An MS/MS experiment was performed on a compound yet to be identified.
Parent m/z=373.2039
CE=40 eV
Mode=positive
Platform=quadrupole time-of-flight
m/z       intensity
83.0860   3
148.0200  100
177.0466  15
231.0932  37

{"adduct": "[M+H]+", "formula": "C20H25FN4O2", "smiles": "N#Cc1cc(C(=O)N2CCC(NC(=O)NC3CCCCC3)CC2)ccc1F"}
